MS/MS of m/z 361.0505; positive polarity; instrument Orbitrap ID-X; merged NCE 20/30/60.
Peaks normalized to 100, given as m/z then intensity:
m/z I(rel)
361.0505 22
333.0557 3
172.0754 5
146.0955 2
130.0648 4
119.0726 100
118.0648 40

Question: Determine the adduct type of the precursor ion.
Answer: [M+H]+
Question: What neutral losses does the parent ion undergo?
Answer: CO (carbon monoxide) to 333.0557
Question: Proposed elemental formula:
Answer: C18H14Cl2N2O2
Question: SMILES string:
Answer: O=C1CC(N2CCc3ccccc32)C(=O)N1c1cc(Cl)cc(Cl)c1
